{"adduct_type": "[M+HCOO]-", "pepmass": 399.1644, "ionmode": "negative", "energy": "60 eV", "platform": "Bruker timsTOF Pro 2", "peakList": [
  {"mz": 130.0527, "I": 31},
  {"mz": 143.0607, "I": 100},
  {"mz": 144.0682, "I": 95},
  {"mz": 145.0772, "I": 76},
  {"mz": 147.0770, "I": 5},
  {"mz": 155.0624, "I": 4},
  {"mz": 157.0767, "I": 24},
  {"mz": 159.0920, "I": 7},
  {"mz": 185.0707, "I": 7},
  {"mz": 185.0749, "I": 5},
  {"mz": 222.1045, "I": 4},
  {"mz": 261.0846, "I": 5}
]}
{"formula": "C17H21F3N4O", "smiles": "CCc1nc2ccccc2n1CC(=O)N1CC(N)CCC1C(F)(F)F"}
